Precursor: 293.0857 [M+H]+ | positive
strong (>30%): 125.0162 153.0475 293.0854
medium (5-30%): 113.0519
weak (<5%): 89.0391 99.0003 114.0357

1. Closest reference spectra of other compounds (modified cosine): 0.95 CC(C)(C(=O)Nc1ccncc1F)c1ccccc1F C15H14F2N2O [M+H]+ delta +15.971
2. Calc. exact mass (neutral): 292.0779
3. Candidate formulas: C15H14ClFN2O (+1.9 ppm), C14H19Cl2FO (-4.4 ppm), C10H14F2N4O2S (-7.3 ppm); 46 CHNOPSFCl formulas within 10 ppm
4. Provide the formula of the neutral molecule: C15H14ClFN2O
5. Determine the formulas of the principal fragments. 113.0519 C5H6FN2+
6. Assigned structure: CC(C)(C(=O)Nc1ccncc1F)c1ccccc1Cl
7. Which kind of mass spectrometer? Bruker timsTOF Pro 2
8. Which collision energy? stepped 20/40/60 eV
9. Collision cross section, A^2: 164.6
